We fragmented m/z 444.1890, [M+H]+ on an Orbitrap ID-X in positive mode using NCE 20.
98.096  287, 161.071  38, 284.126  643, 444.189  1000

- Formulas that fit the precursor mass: C24H24F3N3O2 (-0.8 ppm), C20H26N7O3P (-4.0 ppm), C13H27ClF5N7O2 (-4.0 ppm), C22H23F6N3 (+4.8 ppm); 81 CHNOPSFCl formulas within 5 ppm
- Formula: C24H24F3N3O2
- formula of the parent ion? C24H25F3N3O2+
- Substructures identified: amide; benzene ring; piperidine; pyrimidine; trifluoromethyl
- Inferred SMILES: Cc1nc2ccccc2c(=O)n1CC1CCN(C(=O)Cc2cccc(C(F)(F)F)c2)CC1
